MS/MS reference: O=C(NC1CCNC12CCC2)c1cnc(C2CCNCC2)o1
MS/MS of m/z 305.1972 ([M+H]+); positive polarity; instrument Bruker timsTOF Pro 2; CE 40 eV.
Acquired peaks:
81.0709 (17), 82.0667 (28), 110.0972 (92), 123.0925 (100), 151.0870 (45), 179.0825 (43), 196.1090 (40), 276.1708 (27)
CCS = 183.5
